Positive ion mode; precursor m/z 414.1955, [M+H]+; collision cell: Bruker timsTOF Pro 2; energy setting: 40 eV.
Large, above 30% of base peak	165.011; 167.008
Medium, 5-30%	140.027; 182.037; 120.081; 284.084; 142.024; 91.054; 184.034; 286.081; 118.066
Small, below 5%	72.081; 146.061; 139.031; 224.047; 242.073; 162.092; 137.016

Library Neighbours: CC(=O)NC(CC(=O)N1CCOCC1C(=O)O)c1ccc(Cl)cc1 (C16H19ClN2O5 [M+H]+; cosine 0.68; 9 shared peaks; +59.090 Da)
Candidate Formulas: C23H28ClN3O2 (+2.9 ppm), C18H29Cl2N7 (+5.0 ppm), C10H24F5N9O3 (-9.7 ppm); 97 CHNOPSFCl formulas within 10 ppm
Formula: C23H28ClN3O2
Name: 3-(4-chlorophenyl)-3-acetamido-N-[2-phenyl-2-(pyrrolidin-1-yl)ethyl]propanamide
Smiles: C(C(=O)NCC(c1ccccc1)N1CCCC1)C(NC(C)=O)c1ccc(Cl)cc1
